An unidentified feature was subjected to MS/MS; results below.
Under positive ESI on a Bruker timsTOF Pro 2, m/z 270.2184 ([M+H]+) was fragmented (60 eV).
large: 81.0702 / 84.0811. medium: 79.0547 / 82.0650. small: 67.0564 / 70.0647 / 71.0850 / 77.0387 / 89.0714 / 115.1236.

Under [M+H]+, neutral M equals 270.2184 - 1.0073 = 269.2111 Da.
Note: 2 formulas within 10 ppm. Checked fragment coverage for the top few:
C14H27N3O2 +3.0 ppm, 98%
C7H24FN9O +8.7 ppm, 4%
Assigned: C14H27N3O2; ppm error +3.0; rings + double bonds 3.
Top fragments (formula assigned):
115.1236 C6H15N2+, loss of C8H13NO2
84.0811 C5H10N+, loss of C9H18N2O2; tetrahydropyridinium (piperidine type)
82.0650 C5H8N+, loss of C9H20N2O2
81.0702 C6H9+, loss of C8H19N3O2
79.0547 C6H7+, loss of C8H21N3O2
71.0850 C5H11+, loss of C9H17N3O2
70.0647 C4H8N+, loss of C10H20N2O2
Assign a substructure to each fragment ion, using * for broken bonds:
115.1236 *N1CCC(NC)CC1
82.0650 *C1CCN(*)CC1
71.0850 *CCC(C)C
The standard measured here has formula C14H27N3O2 and structure CNC1CCN(C(=O)CNC(=O)CCC(C)C)CC1.
